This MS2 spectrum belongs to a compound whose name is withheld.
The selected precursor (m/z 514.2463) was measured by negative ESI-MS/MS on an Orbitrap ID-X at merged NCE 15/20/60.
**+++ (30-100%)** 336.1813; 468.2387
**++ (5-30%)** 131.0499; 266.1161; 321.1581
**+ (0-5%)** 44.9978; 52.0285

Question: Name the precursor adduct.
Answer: [M+HCOO]-
Question: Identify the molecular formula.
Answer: C28H31N5O2
Question: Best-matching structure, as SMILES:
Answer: CC1(C)C(=O)N(C2CCc3c(O)cccc32)c2nc(Nc3cccc(CN4CCCC4)c3)ncc21
